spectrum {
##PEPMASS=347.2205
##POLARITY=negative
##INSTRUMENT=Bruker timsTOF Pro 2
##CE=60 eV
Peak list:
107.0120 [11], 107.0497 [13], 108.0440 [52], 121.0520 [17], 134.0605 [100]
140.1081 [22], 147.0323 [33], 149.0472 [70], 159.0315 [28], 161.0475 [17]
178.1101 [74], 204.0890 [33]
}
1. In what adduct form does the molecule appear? [M-H]-
2. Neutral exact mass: 348.2274
3. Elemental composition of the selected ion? C17H27N6O2-
4. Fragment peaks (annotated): 178.1101 C8H12N5-; 149.0472 C6H5N4O-; 134.0605 C8H8NO-
5. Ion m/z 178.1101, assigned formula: C8H12N5-
6. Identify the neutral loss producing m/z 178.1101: C9H15NO2
7. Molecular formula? C17H28N6O2
8. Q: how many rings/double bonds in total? 7
9. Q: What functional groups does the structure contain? alcohol; secondary amine; aniline nitrogen; urea; piperazine; pyrimidine
10. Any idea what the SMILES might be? O=C(Nc1cnc(N2CCNCC2)nc1)N1CCCC(CCO)CC1
